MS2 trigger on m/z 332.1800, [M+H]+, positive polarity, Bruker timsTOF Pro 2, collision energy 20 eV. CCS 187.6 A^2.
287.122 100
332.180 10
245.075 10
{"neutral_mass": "331.1718", "formula": "C18H25N3OS", "smiles": "Cc1csc(-c2ccc(C(=O)N(CCN(C)C)C(C)C)cc2)n1", "name": "N-[2-(dimethylamino)ethyl]-4-(4-methyl-1,3-thiazol-2-yl)-N-(propan-2-yl)benzamide"}
